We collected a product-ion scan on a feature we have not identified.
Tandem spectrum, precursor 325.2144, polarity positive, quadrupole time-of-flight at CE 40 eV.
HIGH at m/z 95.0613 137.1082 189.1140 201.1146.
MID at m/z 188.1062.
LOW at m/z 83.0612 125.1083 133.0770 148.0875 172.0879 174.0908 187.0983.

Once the [M+H]+ adduct is accounted for, M = 325.2144 - 1.0073 = 324.2071 Da.
23 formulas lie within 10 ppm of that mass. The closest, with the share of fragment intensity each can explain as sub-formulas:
C15H25FN6O -0.8 ppm, 80%
C18H24N6 +2.7 ppm, 100%
C17H29ClN4 -2.9 ppm, 43%
C17H28N2O4 +6.8 ppm, 97%
C15H28N6S -7.7 ppm, 80%
The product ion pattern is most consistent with C18H24N6 (mass error +2.7 ppm, RDBE 10).
Sub-formulas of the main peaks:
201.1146 C11H13N4+, loss of C7H12N2
189.1140 C10H13N4+, loss of C8H12N2
188.1062 C10H12N4+, loss of C8H13N2
137.1082 C8H13N2+, loss of C10H12N4
95.0613 C5H7N2+, loss of C13H18N4
Bond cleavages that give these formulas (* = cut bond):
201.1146 *CNc1cc(-c2n[nH]c(C)n2)ccc1C
189.1140 *Nc1cc(-c2n[nH]c(C)n2)ccc1C
188.1062 *Nc1cc(-c2n[nH]c(C)n2)ccc1C
137.1082 *Cc1cn(C(C)C)nc1C
Answer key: 2-methyl-N-{[3-methyl-1-(propan-2-yl)-1H-pyrazol-4-yl]methyl}-5-(5-methyl-1H-1,2,4-triazol-3-yl)aniline (C18H24N6); SMILES Cc1nc(-c2ccc(C)c(NCc3cn(C(C)C)nc3C)c2)n[nH]1
